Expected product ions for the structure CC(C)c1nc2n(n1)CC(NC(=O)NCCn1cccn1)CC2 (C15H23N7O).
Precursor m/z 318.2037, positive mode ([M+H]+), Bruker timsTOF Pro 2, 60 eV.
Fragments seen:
Dominant [over 30%]: [125.095 164.119 [C9H14N3+] 191.094 [C9H11N4O+] 207.125 [C10H15N4O+]]
Intermediate [5 to 30%]: [95.061 [C5H7N2+] 110.072 [C5H8N3+] 122.072 [C6H8N3+] 124.087 [C6H10N3+] 138.067 [C6H8N3O+] 138.103 [C7H12N3+] 148.087 [C8H10N3+] 149.095 162.103 [C9H12N3+]]
Minor [up to 5%]: [69.046 [C3H5N2+] 78.035 [C5H4N+] 97.076 [C5H9N2+] 112.087 [C5H10N3+] 150.102 [C8H12N3+] 152.118 [C8H14N3+] 165.078 [C7H9N4O+]]
CCS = 176.5
